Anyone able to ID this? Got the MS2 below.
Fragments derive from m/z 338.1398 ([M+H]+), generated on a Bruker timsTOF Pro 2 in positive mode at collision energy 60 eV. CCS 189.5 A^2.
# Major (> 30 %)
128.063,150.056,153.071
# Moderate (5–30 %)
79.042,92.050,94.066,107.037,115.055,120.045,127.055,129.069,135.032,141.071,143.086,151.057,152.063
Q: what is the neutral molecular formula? C20H19NO4
Inferred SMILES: C(=O)(O)c1ccc(NC(=O)C2CC23CCc2ccccc23)cc1OC
